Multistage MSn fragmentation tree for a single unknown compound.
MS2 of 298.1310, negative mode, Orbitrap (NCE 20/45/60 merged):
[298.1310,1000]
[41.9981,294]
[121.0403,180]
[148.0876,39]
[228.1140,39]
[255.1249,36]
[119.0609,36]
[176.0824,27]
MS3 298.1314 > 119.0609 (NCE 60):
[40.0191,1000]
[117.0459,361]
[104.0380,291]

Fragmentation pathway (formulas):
C15H16N5O2- -(C8H9N3O2)-> C7H7N2-
Question: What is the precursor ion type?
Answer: [M-H]-
Question: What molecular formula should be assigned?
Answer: C15H17N5O2
Question: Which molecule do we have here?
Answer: 5-[3-(1H-imidazol-2-yl)piperidine-1-carbonyl]pyridine-2-carboxamide
Question: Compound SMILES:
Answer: c1cc(C(=O)N2CCCC(c3ncc[nH]3)C2)cnc1C(N)=O
